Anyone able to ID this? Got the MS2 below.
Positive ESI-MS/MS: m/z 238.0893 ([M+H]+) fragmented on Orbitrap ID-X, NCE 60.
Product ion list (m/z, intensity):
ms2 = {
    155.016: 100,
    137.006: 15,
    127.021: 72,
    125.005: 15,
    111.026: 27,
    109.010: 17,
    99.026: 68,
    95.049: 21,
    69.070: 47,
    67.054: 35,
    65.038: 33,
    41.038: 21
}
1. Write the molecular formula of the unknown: C12H15NO2S
2. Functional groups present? carboxylic acid, tertiary amine, thiophene
3. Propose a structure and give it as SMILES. O=C(O)c1cc2c(s1)CN(C1CCCC1)C2
